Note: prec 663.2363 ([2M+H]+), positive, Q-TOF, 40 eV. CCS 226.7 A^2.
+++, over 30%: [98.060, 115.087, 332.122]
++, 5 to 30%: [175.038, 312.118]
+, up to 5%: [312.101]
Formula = C14H16F3N3O3
Smiles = CN1CC(NC(=O)NCc2ccc(OC(F)F)c(F)c2)CC1=O
